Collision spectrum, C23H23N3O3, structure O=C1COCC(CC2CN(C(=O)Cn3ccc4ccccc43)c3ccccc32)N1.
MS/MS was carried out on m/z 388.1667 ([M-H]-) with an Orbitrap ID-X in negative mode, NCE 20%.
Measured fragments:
S (30-100%): 173.0712 388.1662
M (5-30%): 74.0241 156.0446 231.1132
